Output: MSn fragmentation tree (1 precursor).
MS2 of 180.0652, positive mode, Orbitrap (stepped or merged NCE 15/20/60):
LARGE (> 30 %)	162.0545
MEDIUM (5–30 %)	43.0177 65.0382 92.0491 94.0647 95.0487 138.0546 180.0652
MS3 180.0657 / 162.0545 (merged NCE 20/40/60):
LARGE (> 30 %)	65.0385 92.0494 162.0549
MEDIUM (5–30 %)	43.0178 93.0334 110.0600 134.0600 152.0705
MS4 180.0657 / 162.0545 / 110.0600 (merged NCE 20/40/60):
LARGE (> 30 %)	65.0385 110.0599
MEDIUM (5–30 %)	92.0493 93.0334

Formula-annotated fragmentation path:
C9H10NO3+, minus H2O gives C9H8NO2+, minus C3O gives C6H8NO+
Question: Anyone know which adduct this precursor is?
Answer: [M+H]+
Question: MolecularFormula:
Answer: C9H9NO3
Question: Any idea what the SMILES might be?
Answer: CC(=O)Nc1cccc(C(=O)O)c1
Question: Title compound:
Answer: 3-Acetamidobenzoic acid
